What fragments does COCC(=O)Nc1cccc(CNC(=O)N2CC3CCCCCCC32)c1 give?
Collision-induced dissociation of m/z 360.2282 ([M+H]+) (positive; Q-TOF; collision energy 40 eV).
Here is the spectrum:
Short, up to 5%:
148.0760 [C9H10NO+]	123.1171 [C9H15+]	221.0926 [C11H13N2O3+]	135.0704	67.0546 [C5H7+]	146.0601 [C9H8NO+]	79.0543 [C6H7+]	110.0732
Medium, 5 to 30%:
81.0699 [C6H9+]	161.0715 [C9H9N2O+]	120.0812 [C8H10N+]	106.0656 [C7H8N+]	140.1440 [C9H18N+]	118.0657 [C8H8N+]
Tall, over 30%:
178.0868 [C10H12NO2+]	150.0919 [C9H12NO+]
